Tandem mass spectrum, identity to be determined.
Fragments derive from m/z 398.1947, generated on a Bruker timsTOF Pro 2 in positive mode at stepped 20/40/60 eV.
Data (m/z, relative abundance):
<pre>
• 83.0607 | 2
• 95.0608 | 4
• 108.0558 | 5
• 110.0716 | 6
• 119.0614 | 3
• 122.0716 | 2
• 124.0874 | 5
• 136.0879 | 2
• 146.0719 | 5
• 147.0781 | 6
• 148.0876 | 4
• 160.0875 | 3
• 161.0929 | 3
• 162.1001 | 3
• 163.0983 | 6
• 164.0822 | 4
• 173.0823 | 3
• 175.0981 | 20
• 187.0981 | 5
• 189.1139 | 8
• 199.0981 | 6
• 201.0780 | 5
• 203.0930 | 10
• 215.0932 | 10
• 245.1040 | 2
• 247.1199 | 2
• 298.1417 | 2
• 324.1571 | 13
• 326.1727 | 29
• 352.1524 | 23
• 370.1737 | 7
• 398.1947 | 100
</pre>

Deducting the [M+H]+ adduct from the precursor gives 398.1947 - 1.0073 = 397.1874 Da.
Formula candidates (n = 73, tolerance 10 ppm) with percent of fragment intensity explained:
C17H28N5O4P -1.2 ppm, 100%
C19H23N7O3 +3.0 ppm, 100%
C17H25F2N7S +3.5 ppm, 97%
Candidate C19H23N7O3 preferred (+3.0 ppm, RDBE 12); candidates such as C17H28N5O4P achieve the same coverage only with more heteroatom kinds.
Diagnostic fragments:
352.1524 C17H18N7O2+, loss of ethanol (C2H6O)
326.1727 C16H20N7O+, loss of C3H4O2
324.1571 C16H18N7O+, loss of C3H6O2
215.0932 C11H11N4O+, loss of C8H13N3O2
203.0930 C10H11N4O+, loss of C9H13N3O2
199.0981 C11H11N4+, loss of C8H13N3O3
189.1139 C10H13N4+, loss of C9H11N3O3
175.0981 C9H11N4+, loss of C10H13N3O3
110.0716 C5H8N3+, loss of C14H16N4O3
Likely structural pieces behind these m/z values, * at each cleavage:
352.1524 *C(=O)c1cnc2c(c(C)nn2C)c1N1CCN(c2cnn(C)c2)C(=O)C1
326.1727 *c1cnc2c(c(C)nn2C)c1N1CCN(c2cnn(C)c2)C(=O)C1
324.1571 *c1cnc2c(c(C)nn2C)c1N1CCN(c2cnn(C)c2)C(=O)C1
110.0716 *CN(*)c1cnn(C)c1
The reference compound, CCOC(=O)c1cnc2c(c(C)nn2C)c1N1CCN(c2cnn(C)c2)C(=O)C1, has the formula C19H23N7O3.
